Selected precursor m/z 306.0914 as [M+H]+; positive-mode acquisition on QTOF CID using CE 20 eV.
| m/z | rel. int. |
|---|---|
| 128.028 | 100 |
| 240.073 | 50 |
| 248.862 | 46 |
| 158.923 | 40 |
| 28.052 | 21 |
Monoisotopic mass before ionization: 305.0834. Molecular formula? C14H15N3O3S. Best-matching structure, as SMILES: COc1ccc2c(c1)CC(C(=O)Nc1nc(C)ns1)CO2.
